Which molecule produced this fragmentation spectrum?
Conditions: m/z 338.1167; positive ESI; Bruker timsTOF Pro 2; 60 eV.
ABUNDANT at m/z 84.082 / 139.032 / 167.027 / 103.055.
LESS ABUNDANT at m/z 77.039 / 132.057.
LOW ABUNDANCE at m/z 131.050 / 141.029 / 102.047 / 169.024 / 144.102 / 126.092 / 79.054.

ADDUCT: [M+H]+
FORMULA: C17H20ClNO4
GROUPS: carboxylic acid; amide; benzene ring; piperidine; aryl chloride
NAME: 2-{1-[2-(5-chloro-2,3-dihydro-1-benzofuran-7-yl)acetyl]piperidin-2-yl}acetic acid
SMILES: O=C(O)CC1CCCCN1C(=O)Cc1cc(Cl)cc2c1OCC2
